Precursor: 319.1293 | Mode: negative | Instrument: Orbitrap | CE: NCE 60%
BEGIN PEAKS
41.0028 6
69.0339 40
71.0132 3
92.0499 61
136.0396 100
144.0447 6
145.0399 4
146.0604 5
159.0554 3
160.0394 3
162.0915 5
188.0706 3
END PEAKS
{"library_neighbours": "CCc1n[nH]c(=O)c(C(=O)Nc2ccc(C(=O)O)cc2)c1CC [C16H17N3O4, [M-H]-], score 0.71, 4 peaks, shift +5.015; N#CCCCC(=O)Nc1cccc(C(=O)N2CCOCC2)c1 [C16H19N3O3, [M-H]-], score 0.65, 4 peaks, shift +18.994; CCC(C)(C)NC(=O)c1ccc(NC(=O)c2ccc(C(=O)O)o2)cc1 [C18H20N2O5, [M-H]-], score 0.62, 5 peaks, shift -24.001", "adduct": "[M-H]-", "formula": "C16H20N2O5", "precursor_ion": "C16H19N2O5-", "rdbe": "8", "groups": "carboxylic acid, amide, benzene ring, morpholine", "smiles": "O=C(O)CCCC(=O)Nc1ccccc1C(=O)N1CCOCC1"}
